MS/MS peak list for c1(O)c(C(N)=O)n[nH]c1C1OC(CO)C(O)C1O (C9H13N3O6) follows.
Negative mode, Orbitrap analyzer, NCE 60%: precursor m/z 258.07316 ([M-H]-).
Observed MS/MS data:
41.99813 100
67.01841 22
68.01370 14
70.02940 23
79.01846 29
98.02440 19
122.03557 13
150.03040 22
